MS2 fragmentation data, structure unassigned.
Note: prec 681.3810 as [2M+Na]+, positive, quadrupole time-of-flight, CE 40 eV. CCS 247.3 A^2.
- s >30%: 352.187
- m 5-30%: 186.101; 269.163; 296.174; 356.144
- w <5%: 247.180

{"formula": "C16H23N7O", "groups": "amide", "smiles": "O=C(CC1CCCC1)N1CCCN(c2ccc3nnnn3n2)CC1"}
